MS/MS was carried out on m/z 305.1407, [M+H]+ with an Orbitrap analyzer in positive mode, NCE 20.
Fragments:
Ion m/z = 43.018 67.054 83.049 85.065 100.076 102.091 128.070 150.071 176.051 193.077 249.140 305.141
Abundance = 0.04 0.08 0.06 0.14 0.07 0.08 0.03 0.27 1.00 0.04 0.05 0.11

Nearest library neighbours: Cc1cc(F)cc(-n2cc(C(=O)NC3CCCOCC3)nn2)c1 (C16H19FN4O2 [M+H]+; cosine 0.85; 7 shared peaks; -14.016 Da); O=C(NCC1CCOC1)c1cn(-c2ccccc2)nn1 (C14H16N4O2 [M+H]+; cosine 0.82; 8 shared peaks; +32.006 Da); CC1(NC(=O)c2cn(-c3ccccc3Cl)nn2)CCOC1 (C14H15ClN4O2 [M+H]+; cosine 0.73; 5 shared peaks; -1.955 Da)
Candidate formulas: C15H17FN4O2 (-0.4 ppm), C12H21ClF4N2 (+1.6 ppm), C12H18F2N4O3 (-4.2 ppm), C12H23F3O3S (+4.7 ppm); 19 CHNOPSFCl formulas within 5 ppm
Suggest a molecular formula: C15H17FN4O2
SMILES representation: Cc1cc(F)ccc1-n1cc(C(=O)NCC2CCCO2)nn1
